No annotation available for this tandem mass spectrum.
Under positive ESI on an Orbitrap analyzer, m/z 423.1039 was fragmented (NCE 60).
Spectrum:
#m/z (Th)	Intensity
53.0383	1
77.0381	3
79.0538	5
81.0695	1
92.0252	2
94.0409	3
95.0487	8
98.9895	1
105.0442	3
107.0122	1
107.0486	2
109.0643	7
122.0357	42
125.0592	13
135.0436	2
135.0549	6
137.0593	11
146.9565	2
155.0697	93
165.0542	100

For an [M+H]+ ion, the uncharged species has mass 423.1039 - 1.0073 = 422.0966 Da.
Mass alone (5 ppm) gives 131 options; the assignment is C19H22N2O5S2, error -0.9 ppm, RDBE 10.
Reading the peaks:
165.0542 C9H9O3+, loss of C10H14N2O2S2
137.0593 C8H9O2+, loss of C11H14N2O3S2
125.0592 C7H9O2+, loss of C12H14N2O3S2
122.0357 C7H6O2+, loss of C12H17N2O3S2
95.0487 C6H7O+, loss of C13H16N2O4S2
Fragment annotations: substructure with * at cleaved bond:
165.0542 *C(=O)c1cc(OC)cc(OC)c1
137.0593 *c1cc(OC)cc(OC)c1
This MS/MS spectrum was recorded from s1cccc1S(=O)(=O)NC1CC2CC1CN2C(=O)c1cc(OC)cc(OC)c1, which has the formula C19H22N2O5S2.
